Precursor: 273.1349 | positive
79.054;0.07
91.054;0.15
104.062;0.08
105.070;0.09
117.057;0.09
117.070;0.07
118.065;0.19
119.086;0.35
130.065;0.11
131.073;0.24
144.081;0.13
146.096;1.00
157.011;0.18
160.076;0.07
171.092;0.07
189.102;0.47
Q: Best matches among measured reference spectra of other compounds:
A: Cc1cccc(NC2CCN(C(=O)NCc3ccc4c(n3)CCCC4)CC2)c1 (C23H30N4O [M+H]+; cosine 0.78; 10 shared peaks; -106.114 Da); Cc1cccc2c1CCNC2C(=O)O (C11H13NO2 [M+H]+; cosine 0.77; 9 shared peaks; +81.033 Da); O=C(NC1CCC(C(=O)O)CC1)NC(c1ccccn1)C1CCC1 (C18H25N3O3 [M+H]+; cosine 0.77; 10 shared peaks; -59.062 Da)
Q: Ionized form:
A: [M+H]+
Q: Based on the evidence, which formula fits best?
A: C14H16N4O2
Q: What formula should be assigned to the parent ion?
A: C14H17N4O2+
Q: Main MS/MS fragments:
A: 189.102 C11H13N2O+, 146.096 C10H12N+, 131.073 C9H9N+
Q: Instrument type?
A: Orbitrap ID-X
Q: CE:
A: 60% (normalized)
